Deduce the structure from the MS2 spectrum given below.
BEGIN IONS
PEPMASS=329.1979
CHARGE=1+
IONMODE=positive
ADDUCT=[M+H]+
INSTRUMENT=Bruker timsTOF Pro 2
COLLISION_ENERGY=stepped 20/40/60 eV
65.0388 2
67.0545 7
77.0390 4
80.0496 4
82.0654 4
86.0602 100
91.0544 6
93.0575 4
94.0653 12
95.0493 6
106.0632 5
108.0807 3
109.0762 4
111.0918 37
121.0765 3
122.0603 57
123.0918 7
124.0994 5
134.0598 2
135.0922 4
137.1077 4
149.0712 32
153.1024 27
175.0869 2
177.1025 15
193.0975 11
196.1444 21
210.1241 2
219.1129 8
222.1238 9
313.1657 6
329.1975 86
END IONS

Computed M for [M+H]+: 329.1979 - 1.0073 = 328.1906
10 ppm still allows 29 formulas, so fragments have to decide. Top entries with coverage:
C15H25FN4O3 -1.4 ppm, 95%
C18H24N4O2 +2.1 ppm, 99%
C16H29N2O3P -2.9 ppm, 87%
C11H21FN10O +6.8 ppm, 91%
C15H28N4O2S -8.1 ppm, 95%
We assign C18H24N4O2, which fits the MS/MS peaks best (+2.1 ppm; RDBE = 9).
With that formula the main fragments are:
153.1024 C8H13N2O+, loss of C10H12N2O
149.0712 C8H9N2O+, loss of C10H16N2O
122.0603 C7H8NO+, loss of C11H17N3O
111.0918 C6H11N2+, loss of C12H14N2O2
86.0602 C4H8NO+, loss of C14H17N3O
Substructure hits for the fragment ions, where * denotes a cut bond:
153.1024 *OCC(*)c1c(C)nn(C)c1C
149.0712 *N(*)C(=O)Nc1cccc(C)c1
122.0603 *C(=O)Nc1cccc(*)c1
111.0918 *c1c(C)nn(C)c1C
Hence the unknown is Cc1cccc(NC(=O)N2CCOCC2c2c(C)nn(C)c2C)c1, corresponding to C18H24N4O2.
